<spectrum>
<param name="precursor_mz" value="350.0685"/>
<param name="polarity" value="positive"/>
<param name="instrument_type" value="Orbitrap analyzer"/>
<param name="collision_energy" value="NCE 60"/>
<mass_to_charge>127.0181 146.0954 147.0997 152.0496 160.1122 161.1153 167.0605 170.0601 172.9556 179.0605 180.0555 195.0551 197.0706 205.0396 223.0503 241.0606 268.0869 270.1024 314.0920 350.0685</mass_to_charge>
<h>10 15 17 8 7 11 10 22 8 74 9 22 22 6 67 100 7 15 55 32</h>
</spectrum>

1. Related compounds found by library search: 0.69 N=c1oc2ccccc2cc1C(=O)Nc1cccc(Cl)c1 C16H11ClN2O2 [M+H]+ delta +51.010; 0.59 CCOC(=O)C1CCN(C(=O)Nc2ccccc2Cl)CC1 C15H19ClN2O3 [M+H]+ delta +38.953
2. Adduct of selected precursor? [M+H]+
3. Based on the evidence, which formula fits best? C19H12ClN3O2
4. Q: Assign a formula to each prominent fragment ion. 314.0920 C19H12N3O2+; 223.0503 C13H7N2O2+; 179.0605 C12H7N2+
5. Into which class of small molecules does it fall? Naphthyridines
6. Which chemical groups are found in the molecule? carboxylic acid, aniline nitrogen, benzene ring, pyridine, aryl chloride
7. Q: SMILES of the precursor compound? O=C(O)c1ccc2c(c1)nc(Nc1cccc(Cl)c1)c1ccncc12
8. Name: Silmitasertib
